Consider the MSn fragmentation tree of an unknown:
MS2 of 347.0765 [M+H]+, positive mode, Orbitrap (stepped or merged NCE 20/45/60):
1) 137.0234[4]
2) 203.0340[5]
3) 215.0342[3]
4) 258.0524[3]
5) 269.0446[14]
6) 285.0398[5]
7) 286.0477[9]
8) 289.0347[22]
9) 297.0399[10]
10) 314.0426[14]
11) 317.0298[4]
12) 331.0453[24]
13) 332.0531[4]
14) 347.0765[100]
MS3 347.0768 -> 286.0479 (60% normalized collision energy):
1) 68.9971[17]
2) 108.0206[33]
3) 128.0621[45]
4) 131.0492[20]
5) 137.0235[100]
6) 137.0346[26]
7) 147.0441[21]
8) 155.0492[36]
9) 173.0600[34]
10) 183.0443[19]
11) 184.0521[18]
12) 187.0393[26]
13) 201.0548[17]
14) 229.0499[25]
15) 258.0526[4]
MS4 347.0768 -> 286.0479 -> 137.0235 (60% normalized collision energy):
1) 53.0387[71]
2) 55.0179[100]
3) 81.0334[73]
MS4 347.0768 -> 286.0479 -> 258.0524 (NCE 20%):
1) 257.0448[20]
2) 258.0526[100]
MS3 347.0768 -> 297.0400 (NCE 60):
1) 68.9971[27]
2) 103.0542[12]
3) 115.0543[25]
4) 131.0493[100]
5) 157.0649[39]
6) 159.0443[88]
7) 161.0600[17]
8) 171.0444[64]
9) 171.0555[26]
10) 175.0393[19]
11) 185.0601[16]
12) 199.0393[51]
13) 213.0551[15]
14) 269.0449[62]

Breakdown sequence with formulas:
C17H15O8+ -(C2H5O2)-> C15H10O6+ -(CO)-> C14H10O5+
C17H15O8+ -(CH6O2)-> C16H9O6+
Formula	C17H14O8
Class	Phenylpropanoids and polyketides > Flavonoids > O-methylated flavonoids
Np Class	Shikimates and Phenylpropanoids > Flavonoids > Flavonols
Smiles	O(C)c1c(-c2ccc(O)c(O)c2)oc2cc(O)c(OC)c(O)c2c1=O
Name	Axillarin
Main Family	Asteraceae
